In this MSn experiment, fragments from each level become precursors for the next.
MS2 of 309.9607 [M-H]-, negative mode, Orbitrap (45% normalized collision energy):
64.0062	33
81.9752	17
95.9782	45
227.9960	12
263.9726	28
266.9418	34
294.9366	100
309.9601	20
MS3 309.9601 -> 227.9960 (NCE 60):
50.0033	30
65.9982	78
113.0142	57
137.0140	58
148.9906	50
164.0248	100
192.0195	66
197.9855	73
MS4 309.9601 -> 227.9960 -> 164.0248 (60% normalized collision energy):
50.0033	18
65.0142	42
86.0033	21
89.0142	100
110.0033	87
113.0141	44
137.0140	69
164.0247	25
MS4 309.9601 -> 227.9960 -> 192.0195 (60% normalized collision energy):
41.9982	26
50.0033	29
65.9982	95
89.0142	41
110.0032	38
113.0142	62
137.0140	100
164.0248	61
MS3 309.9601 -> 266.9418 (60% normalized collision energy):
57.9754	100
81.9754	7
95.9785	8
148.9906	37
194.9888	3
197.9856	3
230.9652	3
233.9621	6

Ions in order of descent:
C12H6Cl2N3OS- -(CH3ClS)-> C11H3ClN3O- -(ClH)-> C11H2N3O-
C12H6Cl2N3OS- -(C2H3O)-> C10H3Cl2N3S-
Composition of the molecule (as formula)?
C12H7Cl2N3OS
2D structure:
CSc1nc(-c2ccc(Cl)cc2Cl)[nH]c(=O)c1C#N
